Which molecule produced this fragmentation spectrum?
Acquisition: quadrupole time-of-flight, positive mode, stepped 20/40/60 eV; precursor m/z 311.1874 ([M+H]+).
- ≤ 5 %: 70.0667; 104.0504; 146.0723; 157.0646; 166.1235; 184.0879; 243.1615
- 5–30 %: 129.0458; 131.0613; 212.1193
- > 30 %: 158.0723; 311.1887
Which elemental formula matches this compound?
C18H22N4O
Inferred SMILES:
CN(C(=O)C1CC1)C1CCN(c2ncnc3ccccc23)CC1
